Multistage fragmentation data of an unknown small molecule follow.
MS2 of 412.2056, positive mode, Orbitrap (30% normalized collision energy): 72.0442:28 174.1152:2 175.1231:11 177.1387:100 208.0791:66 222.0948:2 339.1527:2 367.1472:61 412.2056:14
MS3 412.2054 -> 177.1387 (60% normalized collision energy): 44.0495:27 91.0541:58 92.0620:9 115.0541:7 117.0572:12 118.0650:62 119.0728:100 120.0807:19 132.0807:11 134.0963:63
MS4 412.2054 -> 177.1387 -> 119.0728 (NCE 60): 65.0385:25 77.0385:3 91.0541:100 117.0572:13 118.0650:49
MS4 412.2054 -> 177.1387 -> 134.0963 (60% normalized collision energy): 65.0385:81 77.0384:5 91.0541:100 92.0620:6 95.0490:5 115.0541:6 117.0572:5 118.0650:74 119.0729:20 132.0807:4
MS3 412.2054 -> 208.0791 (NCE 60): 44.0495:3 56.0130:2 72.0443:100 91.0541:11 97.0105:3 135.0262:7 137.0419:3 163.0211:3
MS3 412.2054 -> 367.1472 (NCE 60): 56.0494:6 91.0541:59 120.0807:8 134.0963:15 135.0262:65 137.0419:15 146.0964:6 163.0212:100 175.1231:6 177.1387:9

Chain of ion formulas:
C23H30N3O2S+ -(C12H13NO2S)-> C11H17N2+ -(C3H8N)-> C8H9N+
C23H30N3O2S+ -(C12H13NO2S)-> C11H17N2+ -(C2H5N)-> C9H12N+
C23H30N3O2S+ -(C12H16N2O)-> C11H14NOS+
C23H30N3O2S+ -(C2H7N)-> C21H23N2O2S+
1. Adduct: [M+H]+
2. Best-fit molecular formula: C23H29N3O2S
3. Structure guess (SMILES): Cc1cccc(N2CCN(C(=O)C3CCc4sc(C(=O)N(C)C)cc4C3)CC2)c1
4. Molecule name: N,N-DIMETHYL-5-[4-(3-METHYLPHENYL)PIPERAZINE-1-CARBONYL]-4,5,6,7-TETRAHYDRO-1-BENZOTHIOPHENE-2-CARBOXAMIDE
